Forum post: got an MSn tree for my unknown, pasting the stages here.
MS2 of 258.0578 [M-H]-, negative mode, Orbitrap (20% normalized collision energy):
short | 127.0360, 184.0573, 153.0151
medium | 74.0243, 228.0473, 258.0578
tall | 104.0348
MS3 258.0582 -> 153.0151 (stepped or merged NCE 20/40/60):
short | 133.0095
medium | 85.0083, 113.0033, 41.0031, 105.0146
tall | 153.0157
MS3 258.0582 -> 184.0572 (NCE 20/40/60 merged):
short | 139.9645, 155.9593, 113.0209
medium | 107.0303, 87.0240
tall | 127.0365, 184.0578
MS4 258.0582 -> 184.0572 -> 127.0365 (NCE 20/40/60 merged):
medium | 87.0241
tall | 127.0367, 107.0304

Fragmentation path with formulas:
C11H10F2NO4- -(C2H2O3)-> C9H8F2NO- -(C2H3NO)-> C7H5F2-
{"formula": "C11H11F2NO4", "smiles": "O=C(Cc1ccc(F)c(F)c1)NC(CO)C(=O)O"}
